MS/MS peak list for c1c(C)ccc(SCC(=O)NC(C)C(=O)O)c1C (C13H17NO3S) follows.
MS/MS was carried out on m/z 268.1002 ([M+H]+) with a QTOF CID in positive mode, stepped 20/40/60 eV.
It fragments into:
77.0387:4[C6H5+] 79.0541:4 90.0553:55[C3H8NO2+] 103.0546:3[C8H7+] 105.0703:26[C8H9+] 107.0858:18[C8H11+] 135.0270:3[C8H7S+] 136.0337:3[C8H8S+] 151.0581:100[C9H11S+] 153.0546:5
Ion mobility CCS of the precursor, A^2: 161.5
